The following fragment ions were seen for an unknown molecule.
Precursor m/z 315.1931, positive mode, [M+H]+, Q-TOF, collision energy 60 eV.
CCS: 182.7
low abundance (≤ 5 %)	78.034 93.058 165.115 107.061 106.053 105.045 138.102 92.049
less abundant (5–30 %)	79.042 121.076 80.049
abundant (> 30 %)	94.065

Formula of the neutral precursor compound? C16H22N6O. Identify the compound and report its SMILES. CC(C)c1nnc2n1CCN(C(=O)c1ccnc(N(C)C)c1)C2.
